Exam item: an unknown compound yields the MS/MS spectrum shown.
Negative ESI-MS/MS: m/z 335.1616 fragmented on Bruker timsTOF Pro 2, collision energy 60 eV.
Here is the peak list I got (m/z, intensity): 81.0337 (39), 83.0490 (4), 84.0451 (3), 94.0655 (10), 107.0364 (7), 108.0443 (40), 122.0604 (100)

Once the [M-H]- adduct is accounted for, M = 335.1616 + 1.0073 = 336.1689 Da.
Filtering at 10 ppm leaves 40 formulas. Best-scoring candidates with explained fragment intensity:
C13H20F4N6 +0.9 ppm, 100%
C17H24N2O5 +1.1 ppm, 100%
C18H20N6O -2.9 ppm, 100%
Coverage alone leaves C17H24N2O5 and C13H20F4N6 tied. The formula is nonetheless C17H24N2O5 (+1.1 ppm, RDBE 7).
Going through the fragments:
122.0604 C7H8NO-, loss of C10H15NO4
108.0443 C6H6NO-, loss of C11H17NO4
94.0655 C6H8N-, loss of C11H15NO5
84.0451 C4H6NO-, loss of C13H17NO4
83.0490 C5H7O-, loss of C12H16N2O4
81.0337 C5H5O-, loss of C12H18N2O4
In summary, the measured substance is CCOC1CC(NC(=O)c2oc(C3CC3)nc2C)(C(=O)O)C1(C)C, of composition C17H24N2O5.
